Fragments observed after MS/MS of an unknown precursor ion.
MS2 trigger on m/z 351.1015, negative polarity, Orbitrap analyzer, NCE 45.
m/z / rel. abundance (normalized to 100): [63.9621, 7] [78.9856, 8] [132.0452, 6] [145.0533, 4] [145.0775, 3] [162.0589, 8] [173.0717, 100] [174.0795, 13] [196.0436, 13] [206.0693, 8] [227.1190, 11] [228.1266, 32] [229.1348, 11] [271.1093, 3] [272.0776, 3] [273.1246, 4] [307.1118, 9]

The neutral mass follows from [M-H]- as 351.1015 + 1.0073 = 352.1088 Da.
Q: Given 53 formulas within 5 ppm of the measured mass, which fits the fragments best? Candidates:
C10H21N6O4PS +1.5 ppm, 98%
C16H20N2O5S -1.5 ppm, 99%
C8H22ClFN6O4S -2.3 ppm, 86%
C17H21FN2OS2 +2.4 ppm, 84%
Equal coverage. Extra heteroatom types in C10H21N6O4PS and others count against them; C16H20N2O5S stands (-1.5 ppm, RDBE 8).
Key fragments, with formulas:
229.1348 C14H17N2O-, loss of C2H2O4S
228.1266 C14H16N2O-, loss of C2H3O4S
196.0436 C9H10NO2S-, loss of C7H9NO3
174.0795 C10H10N2O-, loss of C6H9O4S
173.0717 C10H9N2O-, loss of C6H10O4S
Q: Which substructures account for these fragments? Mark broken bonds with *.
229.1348 *C1CCCN(C(=O)c2ccc3c(c2)CCN3*)C1
228.1266 *C1CCCN(C(=O)c2ccc3c(c2)CCN3*)C1
196.0436 *c1ccc2c(c1)CCN2S(C)(=O)=O
Structure: CS(=O)(=O)N1CCc2cc(C(=O)N3CCCC(C(=O)O)C3)ccc21 (C16H20N2O5S).
